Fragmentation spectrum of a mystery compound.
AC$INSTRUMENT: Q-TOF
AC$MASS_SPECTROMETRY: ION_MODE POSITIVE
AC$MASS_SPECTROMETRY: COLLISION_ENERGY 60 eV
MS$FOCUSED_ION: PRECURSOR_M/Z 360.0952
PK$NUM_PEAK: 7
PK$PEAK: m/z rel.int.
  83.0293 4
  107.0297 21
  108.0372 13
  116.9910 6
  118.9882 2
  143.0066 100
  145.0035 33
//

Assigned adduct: [M+H]+. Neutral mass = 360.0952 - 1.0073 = 359.0879 Da.
Mass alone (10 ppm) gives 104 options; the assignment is C15H19ClFN3O2S, error +2.4 ppm, RDBE 7.
Main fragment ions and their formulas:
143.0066 C7H5ClF+, loss of C8H15N3O2S
108.0372 C7H5F+, loss of C8H15ClN3O2S
107.0297 C7H4F+, loss of C8H16ClN3O2S
These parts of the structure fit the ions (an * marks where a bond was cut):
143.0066 *Cc1cc(F)ccc1Cl
108.0372 *Cc1cc(F)ccc1*
107.0297 *Cc1cc(F)ccc1*
The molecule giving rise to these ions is CCN(C)S(=O)(=O)c1c(C)nn(Cc2cc(F)ccc2Cl)c1C (C15H19ClFN3O2S).
